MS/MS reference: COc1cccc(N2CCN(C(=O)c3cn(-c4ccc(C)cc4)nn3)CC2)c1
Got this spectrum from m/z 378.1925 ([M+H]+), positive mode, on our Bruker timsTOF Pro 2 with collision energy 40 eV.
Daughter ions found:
INTENSE (30-100%): m/z 160.0764 [C10H10NO+]
MODERATE (5-30%): m/z 136.0762 [C8H10NO+],158.0652,162.0919 [C10H12NO+]
FAINT (0-5%): m/z 117.0583 [C8H7N+],132.0812 [C9H10N+],150.0918 [C9H12NO+],191.1189 [C11H15N2O+]
Ion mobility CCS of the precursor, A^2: 202.4
